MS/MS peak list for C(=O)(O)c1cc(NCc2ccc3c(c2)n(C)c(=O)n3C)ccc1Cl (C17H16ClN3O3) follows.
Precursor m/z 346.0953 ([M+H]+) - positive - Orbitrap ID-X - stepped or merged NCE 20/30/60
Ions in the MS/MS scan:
346.0946 18 C17H17ClN3O3+
328.0858 3
184.0160 19 C8H7ClNO2+
176.0935 19
175.0865 100 C10H11N2O+
163.0865 37 C9H11N2O+
161.0707 32 C9H9N2O+
148.0630 3
121.0757 2 C7H9N2+
